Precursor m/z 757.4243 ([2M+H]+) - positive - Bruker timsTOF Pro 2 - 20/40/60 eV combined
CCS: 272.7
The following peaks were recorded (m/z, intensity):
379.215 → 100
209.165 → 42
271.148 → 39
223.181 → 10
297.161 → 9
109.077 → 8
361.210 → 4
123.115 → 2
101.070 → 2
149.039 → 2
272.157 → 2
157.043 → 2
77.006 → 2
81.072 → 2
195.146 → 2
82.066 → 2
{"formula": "C19H30N4O2S", "fragments": "379.215 C19H31N4O2S+; 223.181 C13H23N2O+; 209.165 C12H21N2O+; 109.077 C6H9N2+", "groups": "amide; tertiary amine; pyrazole", "smiles": "O=C(CN1CCS(=O)CC1c1cnn(C)c1)NC(C)C1CC2CCC1C2"}
